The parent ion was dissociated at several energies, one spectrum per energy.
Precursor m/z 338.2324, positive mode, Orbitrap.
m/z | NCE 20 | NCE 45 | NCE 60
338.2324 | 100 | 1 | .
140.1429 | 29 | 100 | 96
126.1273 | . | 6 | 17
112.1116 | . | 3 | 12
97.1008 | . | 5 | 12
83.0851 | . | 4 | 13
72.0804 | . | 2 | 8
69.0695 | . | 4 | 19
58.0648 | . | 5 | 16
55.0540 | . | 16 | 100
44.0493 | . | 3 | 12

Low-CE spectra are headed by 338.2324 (C19H32NO4+); high-CE spectra are headed by 55.0540 (C4H7+).
{"adduct": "[M+H]+", "fragments": "140.1429 C9H18N+, 126.1273 C8H16N+, 112.1116 C7H14N+, 97.1008 C7H13+, 83.0851 C6H11+, 69.0695 C5H9+, 58.0648 C3H8N+, 55.0540 C4H7+", "formula": "C19H31NO4", "smiles": "COc1cccc(OC)c1OCCOCCN1CC(C)CC(C)C1", "name": "1-[2-[2-(2,6-dimethoxyphenoxy)ethoxy]ethyl]-3,5-dimethylpiperidine"}
